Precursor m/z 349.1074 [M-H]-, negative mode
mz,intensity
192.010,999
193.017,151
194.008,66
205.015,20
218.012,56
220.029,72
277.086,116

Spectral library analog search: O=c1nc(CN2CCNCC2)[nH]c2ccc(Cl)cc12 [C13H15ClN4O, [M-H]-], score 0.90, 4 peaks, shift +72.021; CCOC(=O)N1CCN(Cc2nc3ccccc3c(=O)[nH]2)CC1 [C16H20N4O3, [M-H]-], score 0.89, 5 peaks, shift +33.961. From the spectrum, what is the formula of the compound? C16H19ClN4O3. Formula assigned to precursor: C16H18ClN4O3-. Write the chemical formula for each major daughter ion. 277.086 C13H14ClN4O-; 220.029 C10H7ClN3O-; 193.017 C9H6ClN2O-. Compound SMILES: CCOC(=O)N1CCN(Cc2nc3ccc(Cl)cc3c(=O)[nH]2)CC1. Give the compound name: ethyl 4-[(6-chloro-4-oxo-3,4-dihydroquinazolin-2-yl)methyl]piperazine-1-carboxylate. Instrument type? Bruker timsTOF Pro 2. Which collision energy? 60 eV. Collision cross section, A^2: 188.7.
